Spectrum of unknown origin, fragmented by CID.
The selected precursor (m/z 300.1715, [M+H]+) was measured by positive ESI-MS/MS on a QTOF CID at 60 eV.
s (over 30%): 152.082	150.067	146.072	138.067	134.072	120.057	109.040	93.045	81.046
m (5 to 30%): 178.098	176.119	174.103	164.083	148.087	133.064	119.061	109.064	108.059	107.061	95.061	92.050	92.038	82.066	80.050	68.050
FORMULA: C17H21N3O2
GROUPS: alcohol, aniline nitrogen, benzene ring, piperidine, pyrimidine
SMILES: Cc1ccc(OC2CCN(c3nccc(CO)n3)CC2)cc1
